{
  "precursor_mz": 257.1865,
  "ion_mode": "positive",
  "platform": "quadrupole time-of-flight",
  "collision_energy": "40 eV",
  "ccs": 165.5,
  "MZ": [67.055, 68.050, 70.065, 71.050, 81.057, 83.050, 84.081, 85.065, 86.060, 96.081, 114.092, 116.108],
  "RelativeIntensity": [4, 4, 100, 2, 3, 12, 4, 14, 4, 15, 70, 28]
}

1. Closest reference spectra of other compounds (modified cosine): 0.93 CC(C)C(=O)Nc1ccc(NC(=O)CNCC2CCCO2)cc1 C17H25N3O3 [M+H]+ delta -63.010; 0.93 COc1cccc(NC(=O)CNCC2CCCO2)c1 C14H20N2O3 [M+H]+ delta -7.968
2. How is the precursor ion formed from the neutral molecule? [M+H]+
3. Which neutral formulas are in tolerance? C13H24N2O3 (+2.1 ppm), C11H21FN6 (-7.6 ppm), C13H24F4 (-8.5 ppm)
4. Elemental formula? C13H24N2O3
5. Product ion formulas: 116.108 C6H14NO+; 114.092 C6H12NO+; 96.081 C6H10N+; 85.065 C5H9O+; 70.065 C4H8N+
6. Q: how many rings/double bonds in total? 3
7. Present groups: amide; secondary amine; morpholine
8. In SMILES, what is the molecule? CC1COCC(C)N1C(=O)CNCC1CCCO1
